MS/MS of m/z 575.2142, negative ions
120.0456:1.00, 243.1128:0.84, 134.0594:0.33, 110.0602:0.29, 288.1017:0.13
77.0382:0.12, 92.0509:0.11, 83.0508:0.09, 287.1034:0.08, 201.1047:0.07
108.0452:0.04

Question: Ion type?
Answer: [2M-H]-
Question: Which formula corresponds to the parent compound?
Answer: C15H16N2O4
Question: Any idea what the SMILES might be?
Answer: Cc1noc(C)c1CCNC(=O)c1cccc(C(=O)O)c1
Question: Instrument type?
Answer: Bruker timsTOF Pro 2
Question: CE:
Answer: 60 eV
Question: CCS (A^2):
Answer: 240.8
